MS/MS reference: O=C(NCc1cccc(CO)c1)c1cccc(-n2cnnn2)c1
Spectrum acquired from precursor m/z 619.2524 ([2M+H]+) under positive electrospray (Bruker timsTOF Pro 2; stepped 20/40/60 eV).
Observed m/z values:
strong (>30%): 292.1197 [C16H14N5O+] 145.0400 264.1144
medium (5-30%): 310.1289 [C16H16N5O2+] 221.1082 121.0643 [C8H9O+] 117.0451
weak (<5%): 247.0860 235.0878 219.0893 146.0592 [C9H8NO+] 206.0848
